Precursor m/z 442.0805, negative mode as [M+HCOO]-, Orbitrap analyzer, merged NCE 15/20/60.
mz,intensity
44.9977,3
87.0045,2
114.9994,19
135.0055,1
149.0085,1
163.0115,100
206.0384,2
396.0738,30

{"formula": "C16H14F3N5O2S", "smiles": "Cn1nc(-c2cccs2)cc1C(=O)NCCn1nc(C(F)(F)F)ccc1=O"}
